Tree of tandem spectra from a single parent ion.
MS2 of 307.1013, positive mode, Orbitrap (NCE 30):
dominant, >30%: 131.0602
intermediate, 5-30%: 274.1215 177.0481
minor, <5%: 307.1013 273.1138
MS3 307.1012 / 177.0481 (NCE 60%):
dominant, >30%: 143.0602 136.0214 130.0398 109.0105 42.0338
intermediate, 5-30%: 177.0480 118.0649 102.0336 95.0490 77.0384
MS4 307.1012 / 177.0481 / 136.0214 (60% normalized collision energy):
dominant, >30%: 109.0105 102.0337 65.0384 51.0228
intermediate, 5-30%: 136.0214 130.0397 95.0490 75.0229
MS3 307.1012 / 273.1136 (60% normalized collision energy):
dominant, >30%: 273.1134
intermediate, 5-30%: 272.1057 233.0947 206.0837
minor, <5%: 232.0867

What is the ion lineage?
C17H15N4S+, minus C8H6N2 gives C9H9N2S+, minus C2H3N gives C7H6NS+
C17H15N4S+, minus H2S gives C17H13N4+
1. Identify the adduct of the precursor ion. [M+H]+
2. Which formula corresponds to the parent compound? C17H14N4S
3. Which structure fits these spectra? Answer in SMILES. c1ccc2[nH]c(CSc3nc(C)nc4ccccc34)nc2c1
